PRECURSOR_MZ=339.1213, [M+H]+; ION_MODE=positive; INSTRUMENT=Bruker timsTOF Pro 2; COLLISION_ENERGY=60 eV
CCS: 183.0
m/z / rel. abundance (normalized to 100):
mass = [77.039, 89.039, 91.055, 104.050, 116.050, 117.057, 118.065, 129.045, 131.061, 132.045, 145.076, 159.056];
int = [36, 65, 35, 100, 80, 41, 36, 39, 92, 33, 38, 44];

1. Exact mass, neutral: 338.1127
2. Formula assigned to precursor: C16H15N6O3+
3. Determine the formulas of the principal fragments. 159.056 C9H7N2O+; 145.076 C9H9N2+; 131.061 C8H7N2+; 129.045 C8H5N2+
4. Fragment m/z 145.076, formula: C9H9N2+
5. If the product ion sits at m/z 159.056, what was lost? C7H8N4O2
6. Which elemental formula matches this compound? C16H14N6O3
7. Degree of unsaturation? 13
8. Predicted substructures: pyridine
9. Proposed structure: Cc1nc(Cc2noc(-c3cc(C4CC4)nc4onc(C)c34)n2)no1
